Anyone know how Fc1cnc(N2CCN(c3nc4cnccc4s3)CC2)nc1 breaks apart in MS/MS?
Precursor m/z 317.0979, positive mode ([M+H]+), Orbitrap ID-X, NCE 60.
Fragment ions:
96.044 = 45, 115.030 = 70, 124.030 = 103, 125.017 = 49, 137.017 = 101, 151.032 = 557, 151.054 = 76, 152.027 = 59, 164.028 = 41, 166.077 = 999, 178.043 = 728, 317.098 = 80
